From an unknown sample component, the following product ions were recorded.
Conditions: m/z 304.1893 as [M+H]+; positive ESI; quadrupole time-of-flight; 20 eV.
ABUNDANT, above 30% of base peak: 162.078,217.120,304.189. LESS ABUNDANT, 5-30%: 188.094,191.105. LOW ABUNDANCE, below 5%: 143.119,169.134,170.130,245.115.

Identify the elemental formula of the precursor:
C14H22N7O+
Which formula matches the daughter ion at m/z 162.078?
C7H8N5+
Give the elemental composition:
C14H21N7O
Which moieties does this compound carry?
amide, tertiary amine, aniline nitrogen, piperazine
Annotation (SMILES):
CC(C)NC(=O)CN1CCN(c2nccn3cnnc23)CC1
